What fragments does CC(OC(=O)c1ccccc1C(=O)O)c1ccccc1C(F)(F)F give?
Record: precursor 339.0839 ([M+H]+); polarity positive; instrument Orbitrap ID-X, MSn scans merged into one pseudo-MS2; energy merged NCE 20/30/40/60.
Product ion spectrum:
{"peaks": {"149.023": [100, "C8H5O3+"], "65.038": 58, "121.028": [15, "C7H5O2+"], "93.033": [8, "C6H5O+"], "167.034": 7, "111.044": 5, "133.044": [4, "C9H6F+"], "153.050": [2, "C9H7F2+"]}}
